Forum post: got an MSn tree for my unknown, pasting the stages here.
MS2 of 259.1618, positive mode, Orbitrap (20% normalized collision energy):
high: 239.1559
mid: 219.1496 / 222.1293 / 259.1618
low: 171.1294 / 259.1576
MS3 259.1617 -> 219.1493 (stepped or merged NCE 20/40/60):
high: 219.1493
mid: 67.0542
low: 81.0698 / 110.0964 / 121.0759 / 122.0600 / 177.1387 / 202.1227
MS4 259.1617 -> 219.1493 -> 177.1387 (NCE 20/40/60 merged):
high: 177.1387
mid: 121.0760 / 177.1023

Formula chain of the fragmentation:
C13H21F2N2O+ -(F2H2)-> C13H19N2O+ -(C2H2O)-> C11H17N2+
ADDUCT	[M+H]+
FORMULA	C13H20F2N2O
SMILES	CC(F)(F)C1(C(=O)N2CC3CCCC3(N)C2)CC1
